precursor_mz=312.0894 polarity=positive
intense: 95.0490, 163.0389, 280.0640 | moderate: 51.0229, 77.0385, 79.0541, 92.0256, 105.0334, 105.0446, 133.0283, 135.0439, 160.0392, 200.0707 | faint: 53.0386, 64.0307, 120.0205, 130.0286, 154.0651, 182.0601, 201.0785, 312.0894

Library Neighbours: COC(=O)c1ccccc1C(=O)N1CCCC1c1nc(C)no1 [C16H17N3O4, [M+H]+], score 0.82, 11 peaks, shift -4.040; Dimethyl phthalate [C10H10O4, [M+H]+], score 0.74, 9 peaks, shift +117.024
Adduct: [M+H]+
Neutral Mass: 311.0827
Candidate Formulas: C15H10FN5O2 (+0.9 ppm), C12H19F2NO2S2 (-1.3 ppm), C14H17NO5S (-2.0 ppm), C9H17F4NO4S (+2.2 ppm), C12H11F2N5O3 (-2.8 ppm); 22 CHNOPSFCl formulas within 5 ppm
Formula: C14H17NO5S
Precursor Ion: C14H18NO5S+
Neutral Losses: CH4O (methanol) to 280.0640
Diagnostic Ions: 105.0334 = benzoyl, 77.0385 = phenyl
Groups: ester, amide, sulfone, methoxy, benzene ring, pyrrolidine
Smiles: c1cccc(C(=O)OC)c1C(=O)N1CCC(S(C)(=O)=O)C1
Instrument: Orbitrap ID-X, MSn scans merged into one pseudo-MS2
Collision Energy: stepped or merged NCE 15/20/40/60
